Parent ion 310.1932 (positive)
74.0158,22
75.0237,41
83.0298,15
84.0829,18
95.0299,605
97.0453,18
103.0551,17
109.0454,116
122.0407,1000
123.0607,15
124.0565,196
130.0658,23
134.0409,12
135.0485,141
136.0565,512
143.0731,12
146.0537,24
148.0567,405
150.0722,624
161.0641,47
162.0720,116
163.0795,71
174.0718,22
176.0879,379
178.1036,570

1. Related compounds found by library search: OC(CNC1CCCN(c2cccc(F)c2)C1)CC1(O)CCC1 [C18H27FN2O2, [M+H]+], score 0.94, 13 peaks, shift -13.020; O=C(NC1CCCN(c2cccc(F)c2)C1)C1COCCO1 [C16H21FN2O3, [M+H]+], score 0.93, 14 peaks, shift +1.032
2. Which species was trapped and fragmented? [M+H]+
3. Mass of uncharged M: 309.1853
4. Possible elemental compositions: C18H28ClNO (-0.1 ppm), C16H24FN3O2 (+2.2 ppm), C14H29FNO3P (-3.2 ppm), C16H27N3OS (-5.0 ppm), C19H23N3O (+5.9 ppm); 14 CHNOPSFCl formulas within 10 ppm
5. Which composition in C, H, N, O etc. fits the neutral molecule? C16H24FN3O2
6. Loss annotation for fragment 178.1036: C5H12N2O2
7. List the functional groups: alcohol; aniline nitrogen; urea; benzene ring; piperidine; aryl fluoride
8. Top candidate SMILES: CCC(CO)NC(=O)NC1CCCN(c2cccc(F)c2)C1
9. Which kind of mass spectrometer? Bruker timsTOF Pro 2
10. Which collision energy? 60 eV
11. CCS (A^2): 173.3
